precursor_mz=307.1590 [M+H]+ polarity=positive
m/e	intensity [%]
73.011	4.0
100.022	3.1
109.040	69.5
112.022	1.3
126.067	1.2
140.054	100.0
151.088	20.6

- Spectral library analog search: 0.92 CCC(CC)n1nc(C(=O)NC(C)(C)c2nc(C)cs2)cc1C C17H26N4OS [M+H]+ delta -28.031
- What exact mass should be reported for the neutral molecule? 306.1514
- Give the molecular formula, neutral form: C15H22N4OS
- Major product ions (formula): 151.088 C8H11N2O+; 140.054 C7H10NS+; 109.040 C5H5N2O+; 100.022 C4H6NS+
- Groups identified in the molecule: amide; pyrazole; thiazole
- Common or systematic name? 5-methyl-N-[2-(5-methyl-1,3-thiazol-2-yl)propan-2-yl]-1-(propan-2-yl)-1H-pyrazole-4-carboxamide
- Structure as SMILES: c1nc(C(C)(C)NC(=O)c2cnn(C(C)C)c2C)sc1C
- Instrument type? Bruker timsTOF Pro 2
- Which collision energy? 40 eV
- Collision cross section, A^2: 177.2
